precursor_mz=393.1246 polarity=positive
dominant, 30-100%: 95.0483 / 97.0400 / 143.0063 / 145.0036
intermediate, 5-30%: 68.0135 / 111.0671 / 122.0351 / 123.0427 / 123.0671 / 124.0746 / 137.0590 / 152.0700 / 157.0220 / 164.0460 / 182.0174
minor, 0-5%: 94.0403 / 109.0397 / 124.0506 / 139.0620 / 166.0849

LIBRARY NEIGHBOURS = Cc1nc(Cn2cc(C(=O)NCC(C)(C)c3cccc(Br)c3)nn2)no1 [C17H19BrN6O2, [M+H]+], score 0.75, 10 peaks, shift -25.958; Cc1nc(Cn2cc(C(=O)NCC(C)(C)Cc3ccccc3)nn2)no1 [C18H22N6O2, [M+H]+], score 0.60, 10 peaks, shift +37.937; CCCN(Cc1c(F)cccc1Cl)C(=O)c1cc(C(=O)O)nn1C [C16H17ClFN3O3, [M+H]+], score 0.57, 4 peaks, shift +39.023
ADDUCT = [M+H]+
NEUTRAL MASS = 392.1164
CANDIDATE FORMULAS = C11H22F2N4O7S (-1.0 ppm), C17H18ClFN6O2 (+2.4 ppm), C13H21ClN6O6 (-9.7 ppm); 159 CHNOPSFCl formulas within 10 ppm
FORMULA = C17H18ClFN6O2
GROUPS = amide, benzene ring, aryl fluoride, aryl chloride
SMILES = Cc1nc(Cn2cc(C(=O)NCC(C)(C)c3cccc(Cl)c3F)nn2)no1
INSTRUMENT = Bruker timsTOF Pro 2
COLLISION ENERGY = 40 eV
CCS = 188.4
